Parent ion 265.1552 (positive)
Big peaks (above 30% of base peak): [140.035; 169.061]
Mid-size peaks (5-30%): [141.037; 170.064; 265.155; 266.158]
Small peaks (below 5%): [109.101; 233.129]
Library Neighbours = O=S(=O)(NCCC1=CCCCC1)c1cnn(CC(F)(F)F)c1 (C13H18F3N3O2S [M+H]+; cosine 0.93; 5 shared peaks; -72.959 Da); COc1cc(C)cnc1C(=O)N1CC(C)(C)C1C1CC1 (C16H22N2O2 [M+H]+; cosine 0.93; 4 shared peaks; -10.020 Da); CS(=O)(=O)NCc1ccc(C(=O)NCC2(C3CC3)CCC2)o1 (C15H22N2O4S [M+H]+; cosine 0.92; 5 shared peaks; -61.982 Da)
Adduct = [M+H-H2O]+
Formula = C14H22N2O4
Smiles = COCc1nocc1C(=O)NCC1(O)CCCC1(C)C
Instrument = Bruker timsTOF Pro 2
Collision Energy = 20 eV
Ccs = 160.5
